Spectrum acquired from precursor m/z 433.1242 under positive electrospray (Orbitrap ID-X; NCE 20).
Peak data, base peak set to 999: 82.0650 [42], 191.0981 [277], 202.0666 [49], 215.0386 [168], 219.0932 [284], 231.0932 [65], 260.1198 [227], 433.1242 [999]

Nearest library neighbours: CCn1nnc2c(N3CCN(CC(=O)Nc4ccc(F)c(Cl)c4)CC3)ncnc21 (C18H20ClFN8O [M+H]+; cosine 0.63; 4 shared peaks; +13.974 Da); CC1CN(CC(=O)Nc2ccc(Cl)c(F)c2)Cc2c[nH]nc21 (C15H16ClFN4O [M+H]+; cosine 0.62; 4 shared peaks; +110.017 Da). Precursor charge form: [M+H]+. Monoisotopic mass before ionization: 432.1165. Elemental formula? C21H19ClF2N4O2. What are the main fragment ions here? 215.0386 C9H9ClFN2O+, 202.0666 C12H9FNO+, 191.0981 C11H12FN2+, 82.0650 C5H8N+. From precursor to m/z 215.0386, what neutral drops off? C12H11FN2O. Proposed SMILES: O=C(CN1CCC2(CC1)N=C(c1cccc(F)c1)C(=O)N2)Nc1ccc(F)c(Cl)c1.
